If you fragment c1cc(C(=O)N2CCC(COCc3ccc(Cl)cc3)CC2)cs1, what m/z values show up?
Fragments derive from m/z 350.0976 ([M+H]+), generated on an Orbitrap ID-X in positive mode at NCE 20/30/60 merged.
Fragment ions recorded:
125.015:999, 110.990:515, 350.098:216, 234.998:125, 142.086:108, 224.074:32, 199.021:23
